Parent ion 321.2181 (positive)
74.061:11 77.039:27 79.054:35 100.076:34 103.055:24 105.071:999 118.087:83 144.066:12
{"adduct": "[M+H]+", "formula": "C18H28N2O3", "fragments": "118.087 C5H12NO2+, 105.071 C8H9+, 79.054 C6H7+", "diagnostic_ions": "100.076 = methylene-morpholinium, 77.039 = phenyl", "groups": "alcohol; urea; benzene ring; morpholine", "smiles": "Cc1ccccc1C(CC(C)C)NC(=O)N1CCOC(CO)C1", "name": "2-(hydroxymethyl)-N-[3-methyl-1-(2-methylphenyl)butyl]morpholine-4-carboxamide", "instrument": "Bruker timsTOF Pro 2", "collision_energy": "40 eV", "ccs": "179.3"}
